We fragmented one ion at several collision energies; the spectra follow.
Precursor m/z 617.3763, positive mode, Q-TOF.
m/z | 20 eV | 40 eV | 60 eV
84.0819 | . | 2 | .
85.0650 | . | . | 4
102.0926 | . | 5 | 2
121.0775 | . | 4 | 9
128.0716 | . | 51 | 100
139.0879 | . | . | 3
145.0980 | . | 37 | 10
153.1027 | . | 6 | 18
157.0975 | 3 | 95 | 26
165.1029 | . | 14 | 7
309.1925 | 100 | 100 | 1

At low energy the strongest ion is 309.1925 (C15H25N4O3+), but at high energy 128.0716 (C6H10NO2+) outgrows it.
Adduct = [2M+H]+
Fragments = 309.1925 C15H25N4O3+, 165.1029 C9H13N2O+, 157.0975 C7H13N2O2+, 153.1027 C8H13N2O+, 145.0980 C6H13N2O2+, 128.0716 C6H10NO2+
Formula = C15H24N4O3
Smiles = O=C(NCC1CCCOC1c1cn[nH]c1)N1CCCC1CO
